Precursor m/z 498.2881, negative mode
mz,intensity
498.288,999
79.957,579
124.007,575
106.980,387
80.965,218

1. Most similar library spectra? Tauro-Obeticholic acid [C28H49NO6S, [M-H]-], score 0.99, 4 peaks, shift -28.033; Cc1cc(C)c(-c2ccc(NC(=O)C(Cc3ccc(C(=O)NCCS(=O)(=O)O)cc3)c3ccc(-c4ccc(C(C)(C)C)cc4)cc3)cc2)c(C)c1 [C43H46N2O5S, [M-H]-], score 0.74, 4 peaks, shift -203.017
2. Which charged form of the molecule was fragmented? [M-H]-
3. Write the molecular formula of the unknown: C26H45NO6S
4. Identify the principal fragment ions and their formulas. 124.007 C2H6NO3S-; 106.980 C2H3O3S-; 80.965 HO3S-; 79.957 O3S-
5. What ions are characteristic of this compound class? 124.007 = taurine, 79.957 = SO3 radical anion
6. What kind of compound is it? Lipids and lipid-like molecules > Steroids and steroid derivatives > Bile acids, alcohols and derivatives
7. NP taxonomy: Terpenoids; Steroids
8. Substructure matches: amide; alcohol; sulfonic acid; steroid-type tetracycle
9. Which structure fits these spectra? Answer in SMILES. C12(C)CCC(O)CC1CC(O)C1C2CCC2(C)C(C(C)CCC(=O)NCCS(=O)(=O)O)CCC12
10. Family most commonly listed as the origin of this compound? Hominidae
11. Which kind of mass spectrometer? Orbitrap ID-X
12. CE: NCE 60
